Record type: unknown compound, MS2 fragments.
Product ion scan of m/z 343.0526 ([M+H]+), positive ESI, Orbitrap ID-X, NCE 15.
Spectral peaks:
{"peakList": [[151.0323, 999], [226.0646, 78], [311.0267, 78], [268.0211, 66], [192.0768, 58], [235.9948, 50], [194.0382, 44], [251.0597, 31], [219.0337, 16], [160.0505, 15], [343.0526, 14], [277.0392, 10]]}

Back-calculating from [M+H]+, 343.0526 - 1.0073 yields a neutral mass of 342.0453 Da.
How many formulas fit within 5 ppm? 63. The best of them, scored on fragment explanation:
C8H10F3N6O4P 0.0 ppm, 99%
C12H14N4O4S2 -0.9 ppm, 100%
C9H12F2N4O6S +2.2 ppm, 98%
Tie-break: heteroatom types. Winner C12H14N4O4S2 (-0.9 ppm, RDBE 8); runner-up C8H10F3N6O4P needs more element kinds.
Product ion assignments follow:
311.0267 C11H11N4O3S2+, loss of methanol (CH4O)
268.0211 C10H10N3O2S2+, loss of C2H5NO2
226.0646 C9H12N3O2S+, loss of C3H3NO2S
192.0768 C9H10N3O2+, loss of C3H5NO2S2
151.0323 C7H7N2S+, loss of C5H8N2O4S
Identity: dimethyl 4,4-o-phenylene-bis (3-thiophanate), C12H14N4O4S2, structure COC(=O)N=C(S)Nc1ccccc1NC(S)=NC(=O)OC.
